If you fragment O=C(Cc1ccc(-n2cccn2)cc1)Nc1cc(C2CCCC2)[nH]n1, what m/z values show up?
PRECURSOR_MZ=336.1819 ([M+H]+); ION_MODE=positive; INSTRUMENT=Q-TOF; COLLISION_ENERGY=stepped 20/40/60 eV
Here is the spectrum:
peaks = [
    (84.0561, 26, "C3H6N3+"),
    (103.0545, 5, "C8H7+"),
    (128.0623, 9),
    (130.0655, 15),
    (152.1191, 37, "C8H14N3+"),
    (157.0767, 90, "C10H9N2+"),
    (185.0717, 18, "C11H9N2O+"),
    (336.1829, 100, "C19H22N5O+")
]
